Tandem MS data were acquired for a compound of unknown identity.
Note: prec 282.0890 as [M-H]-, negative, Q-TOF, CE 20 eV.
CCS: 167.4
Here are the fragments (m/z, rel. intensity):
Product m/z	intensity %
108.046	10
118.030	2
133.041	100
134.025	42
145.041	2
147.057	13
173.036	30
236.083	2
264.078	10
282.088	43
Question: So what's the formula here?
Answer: C15H13N3O3
Question: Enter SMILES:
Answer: Cc1ccn(CC(=O)Nc2ccccc2O)c(=O)c1C#N
